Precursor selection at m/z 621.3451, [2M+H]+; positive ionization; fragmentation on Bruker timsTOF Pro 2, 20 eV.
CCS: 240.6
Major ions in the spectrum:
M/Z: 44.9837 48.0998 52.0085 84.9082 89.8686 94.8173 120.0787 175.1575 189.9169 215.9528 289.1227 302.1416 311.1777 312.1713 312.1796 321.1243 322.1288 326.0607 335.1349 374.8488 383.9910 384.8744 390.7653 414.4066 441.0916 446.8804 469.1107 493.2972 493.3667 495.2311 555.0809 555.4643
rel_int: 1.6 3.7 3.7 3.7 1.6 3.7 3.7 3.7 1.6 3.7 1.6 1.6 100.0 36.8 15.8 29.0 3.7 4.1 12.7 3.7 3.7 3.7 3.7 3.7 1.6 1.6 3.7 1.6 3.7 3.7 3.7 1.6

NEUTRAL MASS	310.1681
FORMULA	C19H22N2O2
SMILES	C1C(c2ccccc2C)CN(C(=O)c2ccn(C)c(=O)c2)C1C
